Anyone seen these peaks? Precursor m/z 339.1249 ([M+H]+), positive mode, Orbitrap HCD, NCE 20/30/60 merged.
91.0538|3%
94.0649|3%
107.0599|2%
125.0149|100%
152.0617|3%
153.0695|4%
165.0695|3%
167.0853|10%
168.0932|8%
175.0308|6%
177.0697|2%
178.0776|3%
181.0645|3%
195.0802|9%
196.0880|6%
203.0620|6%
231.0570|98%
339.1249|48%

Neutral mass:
338.1186
Candidate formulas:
C10H19FN6O4S (+1.1 ppm), C9H17F2N8O2P (-1.2 ppm), C8H21F2N4O6P (+2.8 ppm), C20H19ClN2O (-2.9 ppm), C12H21Cl2FN6 (-3.7 ppm); 37 CHNOPSFCl formulas within 5 ppm
Formula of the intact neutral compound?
C20H19ClN2O
Any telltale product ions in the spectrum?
125.0149 = chlorobenzyl, 91.0538 = benzyl/tropylium
Functional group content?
secondary amine; benzene ring; pyridine; aryl chloride
Compound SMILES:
Clc1ccccc1COc1cccc(CNCc2cccnc2)c1
